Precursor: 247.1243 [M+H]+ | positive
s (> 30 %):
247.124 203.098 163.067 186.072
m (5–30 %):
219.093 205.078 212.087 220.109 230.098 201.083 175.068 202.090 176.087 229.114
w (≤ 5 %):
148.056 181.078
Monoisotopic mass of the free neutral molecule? 246.1168. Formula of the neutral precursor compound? C14H15FN2O. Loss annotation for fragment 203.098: C2H4O. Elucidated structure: N#Cc1c(F)cccc1N1CCOC2(CCC2)C1. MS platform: Bruker timsTOF Pro 2. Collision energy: 20 eV. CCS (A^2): 150.9.
